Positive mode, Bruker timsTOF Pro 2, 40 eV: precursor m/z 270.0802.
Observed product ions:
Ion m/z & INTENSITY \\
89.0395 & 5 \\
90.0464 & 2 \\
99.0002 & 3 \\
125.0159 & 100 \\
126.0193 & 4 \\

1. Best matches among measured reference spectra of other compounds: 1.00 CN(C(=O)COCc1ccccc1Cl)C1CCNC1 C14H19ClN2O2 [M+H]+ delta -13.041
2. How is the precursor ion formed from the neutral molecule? [M+H]+
3. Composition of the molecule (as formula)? C15H12ClN3
4. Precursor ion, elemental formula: C15H13ClN3+
5. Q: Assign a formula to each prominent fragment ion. 125.0159 C7H6Cl+, 89.0395 C7H5+
6. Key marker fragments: 125.0159 = chlorobenzyl
7. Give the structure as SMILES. Clc1ccccc1CNc1ncnc2ccccc12
